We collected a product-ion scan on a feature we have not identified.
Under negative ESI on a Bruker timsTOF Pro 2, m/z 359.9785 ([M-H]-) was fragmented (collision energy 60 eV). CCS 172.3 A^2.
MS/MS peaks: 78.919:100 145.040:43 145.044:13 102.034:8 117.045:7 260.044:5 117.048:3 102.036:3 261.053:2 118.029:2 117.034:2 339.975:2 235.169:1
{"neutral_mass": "360.9862", "precursor_ion": "C15H8BrFN3O2-", "fragments": "260.044 C15H6N3O2-, 145.040 C8H5N2O-, 117.045 C7H5N2-, 78.919 Br-", "diagnostic_ions": "78.919 = bromide", "formula": "C15H9BrFN3O2", "rdbe": "12", "groups": "amide, benzene ring, aryl fluoride, aryl bromide", "smiles": "O=C(Nc1ccc(Br)cc1F)c1n[nH]c(=O)c2ccccc12"}
